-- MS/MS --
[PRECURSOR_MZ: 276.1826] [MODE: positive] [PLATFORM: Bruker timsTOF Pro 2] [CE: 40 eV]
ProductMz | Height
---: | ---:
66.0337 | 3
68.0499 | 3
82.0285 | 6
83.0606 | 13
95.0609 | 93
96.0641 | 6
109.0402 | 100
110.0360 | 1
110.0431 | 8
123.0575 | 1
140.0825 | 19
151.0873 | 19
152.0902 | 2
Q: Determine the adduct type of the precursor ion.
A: [M+H]+
Q: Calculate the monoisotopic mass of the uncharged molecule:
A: 275.1746
Q: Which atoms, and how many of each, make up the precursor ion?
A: C14H22N5O+
Q: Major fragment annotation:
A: 151.0873 C8H11N2O+; 140.0825 C6H10N3O+; 109.0402 C5H5N2O+; 95.0609 C5H7N2+; 83.0606 C4H7N2+
Q: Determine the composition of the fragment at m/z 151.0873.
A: C8H11N2O+
Q: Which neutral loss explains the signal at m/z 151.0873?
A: C6H11N3
Q: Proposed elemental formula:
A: C14H21N5O
Q: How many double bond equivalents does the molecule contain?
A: 7
Q: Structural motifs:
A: amide, pyrazole
Q: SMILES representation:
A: Cc1n[nH]cc1CN(C)C(=O)c1cnn(C(C)C)c1C
